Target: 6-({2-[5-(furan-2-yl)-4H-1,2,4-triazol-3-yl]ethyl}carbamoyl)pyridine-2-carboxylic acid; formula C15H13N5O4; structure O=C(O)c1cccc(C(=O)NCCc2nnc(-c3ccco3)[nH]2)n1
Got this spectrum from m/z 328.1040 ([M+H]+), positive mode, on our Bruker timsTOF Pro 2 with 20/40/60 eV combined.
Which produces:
78.0348 8% (C5H4N+), 81.0456 6% (C4H5N2+), 94.0292 5% (C5H4NO+), 122.0244 5% (C6H4NO2+), 133.0636 3%, 134.0719 28% (C7H8N3+), 162.0671 100% (C8H8N3O+), 225.0768 2%, 266.1043 8% (C14H12N5O+), 284.1148 5% (C14H14N5O2+), 310.0944 16% (C15H12N5O3+), 328.1051 62% (C15H14N5O4+)
Ion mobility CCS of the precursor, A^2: 177.9
